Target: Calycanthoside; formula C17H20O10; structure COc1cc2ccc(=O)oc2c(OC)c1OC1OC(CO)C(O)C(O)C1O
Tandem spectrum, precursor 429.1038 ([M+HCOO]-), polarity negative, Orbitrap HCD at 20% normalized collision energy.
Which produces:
30-100%: 221.0448 [C11H9O5-]
5-30%: 44.9978 [CHO2-]
